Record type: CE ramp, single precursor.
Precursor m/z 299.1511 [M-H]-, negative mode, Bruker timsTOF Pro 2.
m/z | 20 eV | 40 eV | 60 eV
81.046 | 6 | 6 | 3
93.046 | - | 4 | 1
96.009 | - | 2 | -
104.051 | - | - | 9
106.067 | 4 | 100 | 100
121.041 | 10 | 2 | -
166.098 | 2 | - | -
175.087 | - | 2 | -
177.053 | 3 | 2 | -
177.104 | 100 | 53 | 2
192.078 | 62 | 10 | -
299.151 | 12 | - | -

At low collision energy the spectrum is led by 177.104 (C10H13N2O-); at high energy, 106.067 (C7H8N-) takes over.
formula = C16H20N4O2
smiles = n1(CC(=O)N(C)CC(=O)Nc2ccc(C)cc2)ccnc1C
name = 2-[N-methyl-2-(2-methyl-1H-imidazol-1-yl)acetamido]-N-(4-methylphenyl)acetamide
